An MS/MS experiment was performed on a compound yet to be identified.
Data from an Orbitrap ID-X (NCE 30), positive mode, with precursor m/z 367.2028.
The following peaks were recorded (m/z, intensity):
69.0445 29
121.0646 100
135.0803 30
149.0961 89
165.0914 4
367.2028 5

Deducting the [M+H]+ adduct from the precursor gives 367.2028 - 1.0073 = 366.1955 Da.
26 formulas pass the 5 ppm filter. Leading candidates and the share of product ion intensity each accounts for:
C19H27FN2O4 +0.1 ppm, 100%
C15H26N8OS +1.4 ppm, 100%
C22H26N2O3 +3.2 ppm, 100%
Equal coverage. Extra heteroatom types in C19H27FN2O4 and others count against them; C22H26N2O3 stands (+3.2 ppm, RDBE 11).
Reading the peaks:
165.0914 C10H13O2+, loss of C12H14N2O
149.0961 C10H13O+, loss of C12H14N2O2
135.0803 C9H11O+, loss of C13H16N2O2
121.0646 C8H9O+, loss of C14H18N2O2; methoxybenzyl
69.0445 C3H5N2+, loss of C19H22O3
Class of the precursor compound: Benzene and substituted derivatives / Benzylethers
Structure: c1cc(CCCOC(Cn2ccnc2)c2ccc(OC)cc2)ccc1OC (C22H26N2O3).
Isomers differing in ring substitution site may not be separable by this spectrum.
